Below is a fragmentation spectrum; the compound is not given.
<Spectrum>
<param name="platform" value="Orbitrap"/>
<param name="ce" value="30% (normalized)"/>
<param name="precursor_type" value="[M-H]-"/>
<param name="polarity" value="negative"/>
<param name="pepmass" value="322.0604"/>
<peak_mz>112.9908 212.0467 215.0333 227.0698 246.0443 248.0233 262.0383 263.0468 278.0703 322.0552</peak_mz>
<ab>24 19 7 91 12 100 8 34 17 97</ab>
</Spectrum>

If [M-H]- is correct, the neutral compound is 322.0604 + 1.0073 = 323.0677 Da.
Taking C14H14ClN3O4 from the 38 candidates at 5 ppm (+1.2 ppm error, RDBE 9).
How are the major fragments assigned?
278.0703 C13H13ClN3O2-, loss of carbon dioxide (CO2)
262.0383 C12H9ClN3O2-, loss of C2H4O2
248.0233 C11H7ClN3O2-, loss of C3H6O2
246.0443 C12H9ClN3O-, loss of C2H4O3
112.9908 C4H2ClN2-, loss of C10H11NO4
The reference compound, COc1ccc(CNc2nc(Cl)cnc2C(=O)O)c(OC)c1, has the formula C14H14ClN3O4.
